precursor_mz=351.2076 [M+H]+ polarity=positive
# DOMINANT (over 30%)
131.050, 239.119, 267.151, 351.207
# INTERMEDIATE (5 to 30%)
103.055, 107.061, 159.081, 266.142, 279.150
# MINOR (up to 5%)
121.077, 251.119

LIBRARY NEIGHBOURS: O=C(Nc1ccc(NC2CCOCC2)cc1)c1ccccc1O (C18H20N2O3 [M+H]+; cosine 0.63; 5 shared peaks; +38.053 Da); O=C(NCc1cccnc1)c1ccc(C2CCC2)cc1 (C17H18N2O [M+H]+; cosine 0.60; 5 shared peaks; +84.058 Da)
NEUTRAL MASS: 350.1994
CANDIDATE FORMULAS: C16H32Cl2N4 (-0.2 ppm), C22H26N2O2 (+2.6 ppm), C15H31FN4S2 (+8.3 ppm), C16H31ClN2O4 (+8.8 ppm); 32 CHNOPSFCl formulas within 10 ppm
FORMULA: C22H26N2O2
SMILES: O=C(Nc1ccc(NC2CCOCC2)cc1)c1ccc(C2CCC2)cc1
INSTRUMENT: Bruker timsTOF Pro 2
COLLISION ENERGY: stepped 20/40/60 eV
CCS: 202.7
